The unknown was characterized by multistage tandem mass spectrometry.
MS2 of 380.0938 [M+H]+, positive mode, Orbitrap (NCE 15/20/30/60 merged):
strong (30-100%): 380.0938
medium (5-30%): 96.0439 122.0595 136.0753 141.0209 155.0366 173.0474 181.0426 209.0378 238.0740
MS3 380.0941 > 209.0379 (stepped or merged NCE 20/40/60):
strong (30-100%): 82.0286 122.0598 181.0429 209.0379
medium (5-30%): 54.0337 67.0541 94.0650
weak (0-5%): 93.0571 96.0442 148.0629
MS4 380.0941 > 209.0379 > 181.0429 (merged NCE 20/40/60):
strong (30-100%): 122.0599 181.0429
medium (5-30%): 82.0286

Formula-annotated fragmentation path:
C16H19ClN5O2S+ -(C7H10ClN3)-> C9H9N2O2S+ -(CO)-> C8H9N2OS+
Formula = C16H18ClN5O2S
Smiles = Cc1cnc2n(c1=O)C(CC(=O)N1CC(Cn3cc(Cl)cn3)C1)CS2
